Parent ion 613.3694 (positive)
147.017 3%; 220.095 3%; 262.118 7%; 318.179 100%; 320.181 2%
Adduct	[2M+Na]+
Formula	C15H25N3O3
Precursor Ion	C30H50N6NaO6+
Groups	amide, morpholine
Smiles	CC1CN(C(=O)CCc2nc(C(C)(C)C)no2)CC(C)O1
Instrument	Bruker timsTOF Pro 2
Collision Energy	40 eV
Ccs	251.0
